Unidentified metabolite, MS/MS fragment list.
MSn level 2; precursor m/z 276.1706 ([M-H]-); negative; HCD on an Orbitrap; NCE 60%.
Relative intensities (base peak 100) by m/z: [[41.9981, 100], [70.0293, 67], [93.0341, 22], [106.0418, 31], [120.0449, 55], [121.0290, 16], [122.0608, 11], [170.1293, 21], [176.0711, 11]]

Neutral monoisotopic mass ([M-H]-): 276.1706 + 1.0073 = 277.1779 Da
4 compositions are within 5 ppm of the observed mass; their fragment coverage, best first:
C15H23N3O2 -4.2 ppm, 100%
C8H20FN9O +1.4 ppm, 76%
C10H24ClN7 -1.1 ppm, 3%
C13H22F3N3 +4.7 ppm, 0%
Most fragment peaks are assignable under C15H23N3O2, so it is kept (-4.2 ppm, RDBE 6).
MS2 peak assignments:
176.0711 C10H10NO2-, loss of C5H12N2
170.1293 C8H16N3O-, loss of C7H6O
122.0608 C7H8NO-, loss of C8H14N2O
120.0449 C7H6NO-, loss of C8H16N2O
93.0341 C6H5O-, loss of C9H17N3O
70.0293 C3H4NO-, loss of C12H18N2O
41.9981 CNO-, loss of C14H22N2O; cyanate
Bond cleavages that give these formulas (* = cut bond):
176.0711 *C(C)C(=O)NCc1cccc(O)c1
170.1293 *NC(=O)C(C)N1CCN(C)CC1
122.0608 *NCc1cccc(O)c1
120.0449 *NCc1cccc(O)c1
Candidate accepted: CC(C(=O)NCc1cccc(O)c1)N1CCN(C)CC1, C15H23N3O2.
